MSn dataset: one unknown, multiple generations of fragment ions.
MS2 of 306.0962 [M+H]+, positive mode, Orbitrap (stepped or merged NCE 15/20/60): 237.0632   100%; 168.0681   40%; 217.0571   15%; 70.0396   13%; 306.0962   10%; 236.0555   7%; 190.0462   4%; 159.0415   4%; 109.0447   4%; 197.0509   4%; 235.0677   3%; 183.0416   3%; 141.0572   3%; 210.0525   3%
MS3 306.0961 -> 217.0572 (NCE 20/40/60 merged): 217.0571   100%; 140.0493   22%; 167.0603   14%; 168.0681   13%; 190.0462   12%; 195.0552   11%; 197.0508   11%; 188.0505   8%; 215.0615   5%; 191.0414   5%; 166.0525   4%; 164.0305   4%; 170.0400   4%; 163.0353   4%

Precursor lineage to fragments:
C14H11F3N5+ -(C2H4FN3)-> C12H7F2N2+
Neutral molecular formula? C14H10F3N5. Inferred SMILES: FC(F)(F)c1cccc(-n2cccc2C=Nn2cnnc2)c1.
